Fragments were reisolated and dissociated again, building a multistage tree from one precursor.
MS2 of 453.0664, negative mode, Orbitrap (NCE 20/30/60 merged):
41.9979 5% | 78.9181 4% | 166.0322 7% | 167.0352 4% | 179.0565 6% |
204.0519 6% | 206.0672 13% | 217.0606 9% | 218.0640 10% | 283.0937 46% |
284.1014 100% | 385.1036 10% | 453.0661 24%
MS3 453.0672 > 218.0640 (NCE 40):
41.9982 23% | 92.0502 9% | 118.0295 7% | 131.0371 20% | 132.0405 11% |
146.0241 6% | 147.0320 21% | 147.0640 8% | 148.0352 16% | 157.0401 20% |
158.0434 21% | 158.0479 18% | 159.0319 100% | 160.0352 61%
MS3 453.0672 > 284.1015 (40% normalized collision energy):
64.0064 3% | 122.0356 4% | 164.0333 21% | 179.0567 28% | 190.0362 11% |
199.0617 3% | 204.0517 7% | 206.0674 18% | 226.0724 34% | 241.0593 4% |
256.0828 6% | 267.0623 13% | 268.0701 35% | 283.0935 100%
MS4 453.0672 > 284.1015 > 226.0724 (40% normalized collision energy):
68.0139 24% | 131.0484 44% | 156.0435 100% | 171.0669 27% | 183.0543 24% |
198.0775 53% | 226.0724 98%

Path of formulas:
C20H18BrN6O2- -(C7H6Br)-> C13H12N6O2-
ADDUCT	[M-H]-
FORMULA	C20H19BrN6O2
SMILES	Cn1c(=O)c2c(nc(NCc3cccnc3)n2Cc2cccc(Br)c2)n(C)c1=O
NAME	7-[(3-bromophenyl)methyl]-1,3-dimethyl-8-(3-pyridinylmethylamino)purine-2,6-dione
